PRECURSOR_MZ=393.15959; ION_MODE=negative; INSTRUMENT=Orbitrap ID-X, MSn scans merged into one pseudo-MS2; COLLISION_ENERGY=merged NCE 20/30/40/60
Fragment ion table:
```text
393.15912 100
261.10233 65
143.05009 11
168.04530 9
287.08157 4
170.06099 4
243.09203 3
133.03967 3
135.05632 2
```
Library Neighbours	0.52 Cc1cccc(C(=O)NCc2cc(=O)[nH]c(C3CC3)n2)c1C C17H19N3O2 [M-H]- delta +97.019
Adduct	[M-H]-
Neutral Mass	394.1681
Candidate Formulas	C19H27N2O5P (+2.8 ppm), C13H29F2N2O7P (-3.0 ppm), C26H22N2O2 (-3.2 ppm), C18H24ClFN6O (-3.9 ppm); 58 CHNOPSFCl formulas within 5 ppm
Formula	C26H22N2O2
Precursor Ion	C26H21N2O2-
Fragments	287.08157 C18H11N2O2-; 261.10233 C17H13N2O-; 170.06099 C11H8NO-; 168.04530 C11H6NO-; 143.05009 C10H7O-
Class	Naphthalenes / Naphthols and derivatives
Smiles	CC(C(=O)Nc1cccc(N=Cc2c(O)ccc3ccccc23)c1)c1ccccc1
Name	Salermide
